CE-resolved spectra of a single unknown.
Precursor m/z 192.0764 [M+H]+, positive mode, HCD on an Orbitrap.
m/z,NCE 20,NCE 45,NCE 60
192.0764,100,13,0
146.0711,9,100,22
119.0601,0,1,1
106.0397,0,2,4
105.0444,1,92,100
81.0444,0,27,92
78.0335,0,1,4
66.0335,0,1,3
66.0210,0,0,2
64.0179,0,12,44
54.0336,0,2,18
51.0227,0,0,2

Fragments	146.0711 C8H8N3+
Formula	C9H9N3O2
Smiles	Cc1cc(C(=O)O)n2nc(C)cc2n1
